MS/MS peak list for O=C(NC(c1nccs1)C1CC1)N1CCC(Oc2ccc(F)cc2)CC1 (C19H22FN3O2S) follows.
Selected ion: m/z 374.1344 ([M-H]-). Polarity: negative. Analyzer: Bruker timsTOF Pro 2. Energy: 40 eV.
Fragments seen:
   Ion m/z norm. int. Annotation
  111.0253       1000    C6H4FO-
   83.9914        502    C3H2NS-
  145.0419         27
CCS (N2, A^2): 195.0
